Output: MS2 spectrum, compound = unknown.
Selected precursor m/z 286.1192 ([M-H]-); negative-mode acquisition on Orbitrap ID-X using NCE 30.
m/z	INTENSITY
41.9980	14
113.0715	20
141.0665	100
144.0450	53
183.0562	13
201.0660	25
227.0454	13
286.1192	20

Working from [M-H]-: M = 286.1192 + 1.0073 = 287.1265 Da.
For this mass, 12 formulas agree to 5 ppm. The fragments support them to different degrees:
C15H17N3O3 -1.8 ppm, 100%
C9H18N7O2P +1.8 ppm, 94%
C7H19ClFN7O2 -2.8 ppm, 58%
C8H14FN9O2 +3.6 ppm, 94%
C15H17N3O3 is favoured by the fragmentation data (-1.8 ppm; RDBE 9).
Can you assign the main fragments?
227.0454 C12H7N2O3-, loss of C3H9N
201.0660 C11H9N2O2-, loss of C4H7NO
183.0562 C11H7N2O-, loss of C4H9NO2
144.0450 C9H6NO-, loss of C6H10N2O2
141.0665 C6H9N2O2-, loss of C9H7NO
113.0715 C5H9N2O-, loss of C10H7NO2
41.9980 CNO-, loss of C14H16N2O2; cyanate
Rough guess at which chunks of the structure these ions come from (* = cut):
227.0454 *C(=O)CNC(=O)c1ccnc(-c2ccco2)c1
201.0660 *CNC(=O)c1ccnc(-c2ccco2)c1
144.0450 *c1ccnc(-c2ccco2)c1
141.0665 *C(=O)NCC(=O)NC(C)C
Pretty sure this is N(C(=O)CNC(=O)c1ccnc(-c2ccco2)c1)C(C)C - formula checks out as C15H17N3O3.
